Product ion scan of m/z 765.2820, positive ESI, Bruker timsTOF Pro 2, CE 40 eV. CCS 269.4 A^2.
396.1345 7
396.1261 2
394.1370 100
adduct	[2M+Na]+
formula	C20H22FN3OS
